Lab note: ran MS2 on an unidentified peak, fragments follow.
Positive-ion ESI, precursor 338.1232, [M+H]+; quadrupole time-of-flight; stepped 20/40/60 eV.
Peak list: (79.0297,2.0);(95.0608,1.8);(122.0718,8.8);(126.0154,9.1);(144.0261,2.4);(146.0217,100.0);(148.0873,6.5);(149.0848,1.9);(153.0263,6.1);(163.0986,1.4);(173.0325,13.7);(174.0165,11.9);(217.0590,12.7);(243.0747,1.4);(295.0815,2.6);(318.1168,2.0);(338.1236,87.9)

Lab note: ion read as [M+H]+, so M = 338.1232 - 1.0073 = 337.1159 Da.
formula_candidates=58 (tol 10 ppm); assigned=C15H14F3N5O; error=+2.6 ppm; rdbe=10
Main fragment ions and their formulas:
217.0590 C9H8F3N2O+, loss of C6H7N3
174.0165 C7H3F3NO+, loss of C8H12N4
173.0325 C7H4F3N2+, loss of C8H11N3O
153.0263 C7H3F2N2+, loss of C8H12FN3O
148.0873 C8H10N3+, loss of C7H5F3N2O
146.0217 C6H3F3N+, loss of C9H12N4O
126.0154 C6H2F2N+, loss of C9H13FN4O
122.0718 C6H8N3+, loss of C9H7F3N2O
Putative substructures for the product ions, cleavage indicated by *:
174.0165 *C(=O)c1ncccc1C(F)(F)F
148.0873 *CCN(CC*)c1cnccn1
146.0217 *c1ncccc1C(F)(F)F
So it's FC(F)(F)c1cccnc1C(=O)N1CCN(c2cnccn2)CC1, which fits C15H14F3N5O.
